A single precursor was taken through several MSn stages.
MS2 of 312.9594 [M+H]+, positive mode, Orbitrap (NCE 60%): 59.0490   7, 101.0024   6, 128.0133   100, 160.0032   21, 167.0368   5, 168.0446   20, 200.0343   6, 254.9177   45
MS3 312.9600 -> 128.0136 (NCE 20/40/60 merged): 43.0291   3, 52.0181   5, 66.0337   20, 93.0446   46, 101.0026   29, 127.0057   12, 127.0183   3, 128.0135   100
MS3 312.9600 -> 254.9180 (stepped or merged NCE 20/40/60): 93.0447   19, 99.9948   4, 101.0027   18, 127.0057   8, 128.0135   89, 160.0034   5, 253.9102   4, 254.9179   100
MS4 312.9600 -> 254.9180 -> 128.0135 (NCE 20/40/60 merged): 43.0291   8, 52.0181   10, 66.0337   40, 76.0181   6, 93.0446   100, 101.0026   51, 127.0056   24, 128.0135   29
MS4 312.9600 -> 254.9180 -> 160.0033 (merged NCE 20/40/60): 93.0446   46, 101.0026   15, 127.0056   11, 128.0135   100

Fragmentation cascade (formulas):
C8H11ClIN2O+ -(C3H6O)-> C5H5ClIN2+ -(I)-> C5H5ClN2+
Q: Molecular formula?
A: C8H10ClIN2O
Q: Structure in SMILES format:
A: CC(CO)Nc1cc(I)c(Cl)cn1
